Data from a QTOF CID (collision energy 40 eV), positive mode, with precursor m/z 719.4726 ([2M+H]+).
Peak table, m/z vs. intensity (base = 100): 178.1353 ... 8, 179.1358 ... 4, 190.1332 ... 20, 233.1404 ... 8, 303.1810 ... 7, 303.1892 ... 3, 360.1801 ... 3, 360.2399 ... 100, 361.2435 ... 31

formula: C19H29N5O2
groups: tertiary amine; urea; pyridine; piperazine; pyrrolidine
smiles: CN1CCN(c2ccc(CNC(=O)N3CCC4(CCOC4)C3)cn2)CC1
